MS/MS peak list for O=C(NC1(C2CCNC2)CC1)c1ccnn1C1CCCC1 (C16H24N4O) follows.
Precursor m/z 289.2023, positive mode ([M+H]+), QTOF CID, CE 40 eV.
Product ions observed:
[95.024:1.00] [C4H3N2O+] [98.097:0.03] [C6H12N+] [108.081:0.05] [C7H10N+] [110.097:0.25] [C7H12N+] [163.087:0.15] [C9H11N2O+]
Collision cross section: 175.9
